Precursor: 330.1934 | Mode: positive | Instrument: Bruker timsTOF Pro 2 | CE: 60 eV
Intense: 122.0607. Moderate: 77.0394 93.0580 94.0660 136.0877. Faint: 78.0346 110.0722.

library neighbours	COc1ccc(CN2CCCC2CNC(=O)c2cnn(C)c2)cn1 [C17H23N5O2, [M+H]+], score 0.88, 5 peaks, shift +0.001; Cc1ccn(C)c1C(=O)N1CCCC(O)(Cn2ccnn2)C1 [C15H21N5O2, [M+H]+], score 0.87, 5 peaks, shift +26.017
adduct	[M+H]+
formula	C17H23N5O2
smiles	COC1CC(c2nnc3n2CCC3)N(C(=O)c2c(C)ccn2C)C1
